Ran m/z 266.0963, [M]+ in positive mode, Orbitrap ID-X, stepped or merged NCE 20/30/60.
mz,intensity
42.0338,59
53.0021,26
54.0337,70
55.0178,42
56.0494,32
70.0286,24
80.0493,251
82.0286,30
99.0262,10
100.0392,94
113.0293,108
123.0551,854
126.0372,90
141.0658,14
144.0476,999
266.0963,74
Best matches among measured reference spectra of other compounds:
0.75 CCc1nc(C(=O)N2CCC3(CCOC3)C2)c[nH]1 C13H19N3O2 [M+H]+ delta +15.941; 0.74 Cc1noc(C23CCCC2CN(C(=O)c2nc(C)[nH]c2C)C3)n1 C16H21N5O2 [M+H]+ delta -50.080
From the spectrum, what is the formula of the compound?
C12H16N3O2S+
Main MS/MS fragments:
144.0476 C6H10NOS+, 126.0372 C6H8NS+, 123.0551 C6H7N2O+, 113.0293 C5H7NS+
Structure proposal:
Cc1ncc(C[n+]2csc(CCO)c2C)c(=O)[nH]1
Name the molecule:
Oxythiamine
